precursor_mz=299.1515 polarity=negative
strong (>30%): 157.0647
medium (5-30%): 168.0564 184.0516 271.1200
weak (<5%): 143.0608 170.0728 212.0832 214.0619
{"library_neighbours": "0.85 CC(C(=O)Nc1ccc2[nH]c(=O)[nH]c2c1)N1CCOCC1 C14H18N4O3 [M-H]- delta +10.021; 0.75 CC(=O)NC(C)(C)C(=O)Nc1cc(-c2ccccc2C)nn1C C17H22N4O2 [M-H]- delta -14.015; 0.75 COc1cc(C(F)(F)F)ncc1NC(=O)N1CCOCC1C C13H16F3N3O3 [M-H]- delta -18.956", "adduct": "[M-H]-", "neutral_mass": "300.1586", "candidate_formulas": "C16H20N4O2 (+0.5 ppm), C9H25FN6S2 (+7.2 ppm), C9H25N4O5P (+8.4 ppm), C12H16N10 (+9.4 ppm), C16H25FO2S (+9.5 ppm); 27 CHNOPSFCl formulas within 10 ppm", "formula": "C16H20N4O2", "neutral_losses": "C2H4 (ethylene) to 271.1200, C4H9NO (morpholine) to 212.0832", "smiles": "O=C(Nc1ccc2[nH]c(C3CCC3)nc2c1)C1CNCCO1", "instrument": "Bruker timsTOF Pro 2", "collision_energy": "60 eV", "ccs": "181.4"}
